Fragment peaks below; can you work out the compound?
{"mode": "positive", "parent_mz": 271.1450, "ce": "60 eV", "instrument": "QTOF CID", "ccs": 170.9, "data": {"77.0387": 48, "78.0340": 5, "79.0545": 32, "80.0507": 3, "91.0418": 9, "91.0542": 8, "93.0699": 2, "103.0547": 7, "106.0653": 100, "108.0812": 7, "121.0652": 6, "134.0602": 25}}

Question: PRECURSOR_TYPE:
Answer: [M+H]+
Question: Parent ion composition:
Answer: C16H19N2O2+
Question: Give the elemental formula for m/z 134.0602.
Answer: C8H8NO+
Question: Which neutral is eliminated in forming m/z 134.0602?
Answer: C8H11NO
Question: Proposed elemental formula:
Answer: C16H18N2O2
Question: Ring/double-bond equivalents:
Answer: 9
Question: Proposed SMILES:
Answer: Cc1ccc(C(=O)NC2CCCc3occc32)c(C)n1
